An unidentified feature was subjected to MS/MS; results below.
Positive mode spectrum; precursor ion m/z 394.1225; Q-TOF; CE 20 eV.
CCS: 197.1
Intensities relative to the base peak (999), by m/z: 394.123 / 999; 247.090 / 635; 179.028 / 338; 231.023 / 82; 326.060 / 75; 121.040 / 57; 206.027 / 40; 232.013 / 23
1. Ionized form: [M+H]+
2. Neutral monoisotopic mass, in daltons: 393.1147
3. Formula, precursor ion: C21H20N3O3S+
4. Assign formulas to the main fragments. 326.060 C16H12N3O3S+; 231.023 C11H7N2O2S+; 206.027 C10H8NO2S+; 121.040 C6H5N2O+
5. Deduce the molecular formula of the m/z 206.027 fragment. C10H8NO2S+
6. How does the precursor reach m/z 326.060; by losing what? C5H8
7. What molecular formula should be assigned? C21H19N3O3S
8. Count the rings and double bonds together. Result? 14
9. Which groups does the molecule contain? amide, benzene ring, pyridine, thiazole
10. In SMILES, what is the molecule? O=C(c1cnc(-c2ccc3c(c2)OCO3)s1)N(c1ccccn1)C1CCCC1
11. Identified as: 2-(1,3-dioxaindan-5-yl)-N-cyclopentyl-N-(pyridin-2-yl)-1,3-thiazole-5-carboxamide
